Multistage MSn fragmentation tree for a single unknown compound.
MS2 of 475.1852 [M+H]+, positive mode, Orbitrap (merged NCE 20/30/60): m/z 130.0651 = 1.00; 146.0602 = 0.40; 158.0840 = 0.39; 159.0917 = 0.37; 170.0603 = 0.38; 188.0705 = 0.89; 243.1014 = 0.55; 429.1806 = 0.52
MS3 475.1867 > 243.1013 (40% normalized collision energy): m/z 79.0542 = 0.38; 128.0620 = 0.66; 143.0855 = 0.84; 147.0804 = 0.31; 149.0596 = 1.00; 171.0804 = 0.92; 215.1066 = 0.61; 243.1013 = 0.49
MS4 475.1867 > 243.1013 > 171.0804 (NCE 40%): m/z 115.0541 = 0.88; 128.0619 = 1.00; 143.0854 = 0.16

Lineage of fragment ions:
C27H27N2O6+ -(C12H12N2O3)-> C15H15O3+ -(C3H4O2)-> C12H11O+
formula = C27H26N2O6
class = Organic acids and derivatives / Carboxylic acids and derivatives
smiles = CC(Oc1ccc2c3c(c(=O)oc2c1)CCCC3)C(=O)NC(Cc1c[nH]c2ccccc12)C(=O)O
